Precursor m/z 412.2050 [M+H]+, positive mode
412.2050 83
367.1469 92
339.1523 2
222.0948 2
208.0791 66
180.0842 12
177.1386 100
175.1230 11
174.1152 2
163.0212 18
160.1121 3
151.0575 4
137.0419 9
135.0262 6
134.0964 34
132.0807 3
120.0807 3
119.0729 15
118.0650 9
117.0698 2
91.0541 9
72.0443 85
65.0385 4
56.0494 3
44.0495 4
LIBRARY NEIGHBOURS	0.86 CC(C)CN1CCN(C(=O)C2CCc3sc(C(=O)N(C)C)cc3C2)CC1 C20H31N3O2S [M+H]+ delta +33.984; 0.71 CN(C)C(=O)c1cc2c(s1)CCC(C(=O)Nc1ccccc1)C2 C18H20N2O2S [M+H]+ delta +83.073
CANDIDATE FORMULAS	C23H29N3O2S (-0.8 ppm), C17H31ClF5NO2 (+3.3 ppm), C13H30N7O6P (-4.4 ppm), C17H34ClN3O4S (+4.5 ppm); 47 CHNOPSFCl formulas within 5 ppm
FORMULA	C23H29N3O2S
PRECURSOR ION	C23H30N3O2S+
GROUPS	amide, aniline nitrogen, benzene ring, piperazine, thiophene
NAME	N,N-DIMETHYL-5-[4-(3-METHYLPHENYL)PIPERAZINE-1-CARBONYL]-4,5,6,7-TETRAHYDRO-1-BENZOTHIOPHENE-2-CARBOXAMIDE
SMILES	Cc1cccc(N2CCN(C(=O)C3CCc4sc(C(=O)N(C)C)cc4C3)CC2)c1
INSTRUMENT	Orbitrap ID-X, MSn scans merged into one pseudo-MS2
COLLISION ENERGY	stepped or merged NCE 20/30/40/60
